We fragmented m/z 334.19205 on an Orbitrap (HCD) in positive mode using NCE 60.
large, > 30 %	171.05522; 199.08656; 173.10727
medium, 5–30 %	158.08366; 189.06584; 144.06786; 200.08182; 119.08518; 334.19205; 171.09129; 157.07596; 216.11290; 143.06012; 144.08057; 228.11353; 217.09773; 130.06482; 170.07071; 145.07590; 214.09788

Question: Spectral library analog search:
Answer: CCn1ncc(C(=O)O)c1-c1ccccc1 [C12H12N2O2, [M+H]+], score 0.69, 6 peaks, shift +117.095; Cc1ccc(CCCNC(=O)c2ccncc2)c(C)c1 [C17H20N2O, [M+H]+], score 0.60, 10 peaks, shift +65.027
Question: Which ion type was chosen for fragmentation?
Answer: [M+H]+
Question: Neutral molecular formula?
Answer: C21H23N3O
Question: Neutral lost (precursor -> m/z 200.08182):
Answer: C10H14
Question: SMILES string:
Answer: CCn1cc(-c2ccncc2)cc1C(=O)NCc1cc(C)ccc1C
Question: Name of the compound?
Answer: N-[(2,5-DIMETHYLPHENYL)METHYL]-1-ETHYL-4-(PYRIDIN-4-YL)-1H-PYRROLE-2-CARBOXAMIDE
